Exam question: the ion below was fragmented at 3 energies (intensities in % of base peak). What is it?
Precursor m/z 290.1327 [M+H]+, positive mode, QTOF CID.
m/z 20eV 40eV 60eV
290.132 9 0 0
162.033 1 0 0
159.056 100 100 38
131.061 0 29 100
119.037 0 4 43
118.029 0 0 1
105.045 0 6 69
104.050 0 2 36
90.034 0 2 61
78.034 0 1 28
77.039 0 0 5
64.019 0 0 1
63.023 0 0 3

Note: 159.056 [C9H7N2O+] is the top peak at low CE, replaced by 131.061 [C8H7N2+] once the energy is high.
{"fragments": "159.056 C9H7N2O+; 131.061 C8H7N2+; 78.034 C5H4N+", "formula": "C15H19N3OS", "smiles": "Cc1nc(C(=O)N2CCSC(C)(C)C2)c2ccccn12"}
